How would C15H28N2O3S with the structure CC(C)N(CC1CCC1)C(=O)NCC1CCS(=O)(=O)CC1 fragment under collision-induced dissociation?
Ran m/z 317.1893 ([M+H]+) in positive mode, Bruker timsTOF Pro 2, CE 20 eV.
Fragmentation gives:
69.0700 400 C5H9+
86.0603 639 C4H8NO+
112.0759 35 C6H10NO+
128.1437 179 C8H18N+
147.0485 49 C6H11O2S+
154.1231 999 C9H16NO+
164.0742 209 C6H14NO2S+
317.1900 392 C15H29N2O3S+
